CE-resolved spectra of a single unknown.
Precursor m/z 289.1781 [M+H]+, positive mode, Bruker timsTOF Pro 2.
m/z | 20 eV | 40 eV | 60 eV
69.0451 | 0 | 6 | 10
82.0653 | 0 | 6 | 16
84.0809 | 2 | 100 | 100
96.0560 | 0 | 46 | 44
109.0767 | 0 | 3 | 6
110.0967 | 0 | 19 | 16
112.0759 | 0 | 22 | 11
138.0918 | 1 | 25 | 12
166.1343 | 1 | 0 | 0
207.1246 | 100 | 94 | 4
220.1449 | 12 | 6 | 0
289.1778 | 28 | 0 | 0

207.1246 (C10H15N4O+) is most intense at low collision energy but is overtaken by 84.0809 (C5H10N+) at high collision energy.
Fragments	220.1449 C12H18N3O+, 207.1246 C10H15N4O+, 138.0918 C8H12NO+, 112.0759 C6H10NO+, 110.0967 C7H12N+, 96.0560 C4H6N3+, 84.0809 C5H10N+, 82.0653 C5H8N+
Formula	C14H20N6O
Smiles	C(C1CCCN1C(=O)C(C)n1cncn1)n1cc(C)cn1
